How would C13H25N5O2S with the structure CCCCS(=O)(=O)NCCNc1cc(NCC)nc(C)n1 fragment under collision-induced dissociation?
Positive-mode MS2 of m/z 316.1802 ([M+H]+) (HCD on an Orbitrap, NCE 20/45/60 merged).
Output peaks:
44.0494 7
110.0710 7
138.0898 9
164.0738 7
165.1133 12
166.1211 13
179.1290 20
316.1801 100
